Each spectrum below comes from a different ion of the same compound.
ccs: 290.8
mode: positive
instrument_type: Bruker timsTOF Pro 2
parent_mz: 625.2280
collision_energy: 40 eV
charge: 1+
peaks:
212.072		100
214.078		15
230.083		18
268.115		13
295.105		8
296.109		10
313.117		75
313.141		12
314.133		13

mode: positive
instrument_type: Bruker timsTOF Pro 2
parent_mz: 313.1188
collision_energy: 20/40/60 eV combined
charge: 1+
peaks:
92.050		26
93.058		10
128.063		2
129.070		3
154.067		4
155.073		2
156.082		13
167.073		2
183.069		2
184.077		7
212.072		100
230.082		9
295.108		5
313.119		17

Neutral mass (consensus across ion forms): 312.1104 from 625.2280 as [2M+H]+; 312.1115 from 313.1188 as [M+H]+
FORMULA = C17H16N2O4
FRAGMENTS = from the [2M+H]+ precursor, 313.117 C17H17N2O4+, 212.072 C13H10NO2+
SMILES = c1c(OCc2cccnc2)cccc1C(=O)NC1(C(=O)O)CC1
NAME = 1-{3-[(pyridin-3-yl)methoxy]benzamido}cyclopropane-1-carboxylic acid
